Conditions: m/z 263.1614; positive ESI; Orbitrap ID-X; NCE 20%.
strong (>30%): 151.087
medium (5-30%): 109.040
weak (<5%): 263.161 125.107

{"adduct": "[M+H]+", "formula": "C12H18N6O", "fragments": "151.087 C8H11N2O+; 109.040 C5H5N2O+", "smiles": "Cc1c(C(=O)N(C)Cc2ncn[nH]2)cnn1C(C)C"}
